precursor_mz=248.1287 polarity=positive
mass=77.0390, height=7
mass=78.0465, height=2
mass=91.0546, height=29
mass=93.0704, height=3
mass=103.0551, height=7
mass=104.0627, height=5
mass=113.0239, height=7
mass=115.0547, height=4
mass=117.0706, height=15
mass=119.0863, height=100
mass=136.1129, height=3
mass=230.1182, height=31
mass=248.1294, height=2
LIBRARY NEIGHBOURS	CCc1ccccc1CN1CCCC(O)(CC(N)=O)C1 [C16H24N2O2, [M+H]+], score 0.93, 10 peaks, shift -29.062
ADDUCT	[M+H]+
NEUTRAL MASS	247.1208
FORMULA	C14H17NO3
FRAGMENTS	230.1182 C14H16NO2+; 119.0863 C9H11+; 91.0546 C7H7+
NEUTRAL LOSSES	H2O (water) to 230.1182
DIAGNOSTIC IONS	91.0546 = benzyl/tropylium; 77.0390 = phenyl
SMILES	C(=O)(O)C1CC1C(=O)NCCc1ccc(C)cc1
INSTRUMENT	Bruker timsTOF Pro 2
COLLISION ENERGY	stepped 20/40/60 eV
CCS	159.1
